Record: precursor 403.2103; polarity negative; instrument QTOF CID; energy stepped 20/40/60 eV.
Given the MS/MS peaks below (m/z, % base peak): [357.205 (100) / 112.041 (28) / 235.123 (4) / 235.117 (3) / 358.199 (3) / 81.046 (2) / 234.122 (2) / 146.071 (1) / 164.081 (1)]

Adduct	[M+HCOO]-
Formula	C18H26N6O2
Fragments	357.205 C18H25N6O2-, 112.041 C5H6NO2-
Rdbe	9
Smiles	O=C1CCC(C(=O)NCc2c(C)nn(C)c2C)C(c2ccnn2C)N1C
